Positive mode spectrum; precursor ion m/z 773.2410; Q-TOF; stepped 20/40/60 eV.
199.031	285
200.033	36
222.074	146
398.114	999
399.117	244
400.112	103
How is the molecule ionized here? [2M+Na]+. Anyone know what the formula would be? C18H21N3O4S. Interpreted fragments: 398.114 C18H21N3NaO4S+; 222.074 C9H13NNaO4+. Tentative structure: c1(NC(=O)NC2(CC(=O)OC)CCOCC2)ncc(-c2ccccc2)s1.
